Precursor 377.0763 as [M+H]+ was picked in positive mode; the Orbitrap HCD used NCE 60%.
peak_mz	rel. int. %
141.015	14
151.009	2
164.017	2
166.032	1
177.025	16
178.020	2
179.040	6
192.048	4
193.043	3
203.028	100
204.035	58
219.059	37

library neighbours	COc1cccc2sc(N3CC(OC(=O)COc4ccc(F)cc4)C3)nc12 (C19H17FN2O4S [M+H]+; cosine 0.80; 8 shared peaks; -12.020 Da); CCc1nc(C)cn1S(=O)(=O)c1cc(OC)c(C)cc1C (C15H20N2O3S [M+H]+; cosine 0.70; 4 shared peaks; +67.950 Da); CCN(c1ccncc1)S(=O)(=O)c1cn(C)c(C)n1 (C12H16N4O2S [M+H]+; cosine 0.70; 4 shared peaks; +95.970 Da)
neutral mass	376.0693
formula	C18H14F2N2O3S
fragments	219.059 C11H11N2OS+; 204.035 C10H8N2OS+; 203.028 C10H7N2OS+; 192.048 C10H10NOS+; 141.015 C7H3F2O+
groups	ester, methoxy, benzene ring, thiazole, aryl fluoride
smiles	COc1cccc2sc(N3CC(OC(=O)c4c(F)cccc4F)C3)nc12
